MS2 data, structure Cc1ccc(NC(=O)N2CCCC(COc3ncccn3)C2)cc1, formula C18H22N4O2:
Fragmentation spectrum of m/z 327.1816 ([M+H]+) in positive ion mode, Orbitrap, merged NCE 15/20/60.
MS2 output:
strong (>30%): 44.0493 [C2H6N+] 231.1491 [C14H19N2O+]
medium (5-30%): 98.0960 [C6H12N+]
weak (<5%): 69.0695 [C5H9+] 81.0695 [C6H9+] 146.0596 [C9H8NO+] 175.0863 [C10H11N2O+] 220.1078 [C11H14N3O2+]
